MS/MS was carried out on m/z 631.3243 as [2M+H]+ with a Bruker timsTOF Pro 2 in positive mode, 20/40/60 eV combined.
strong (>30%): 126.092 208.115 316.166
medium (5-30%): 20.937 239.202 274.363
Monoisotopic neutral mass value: 315.1583. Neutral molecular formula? C17H21N3O3. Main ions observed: 316.166 C17H22N3O3+. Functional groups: amide; furan; pyrazole. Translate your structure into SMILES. CC1Cc2c(C(=O)N3CCCc4occc4C3)n[nH]c2C(C)O1.
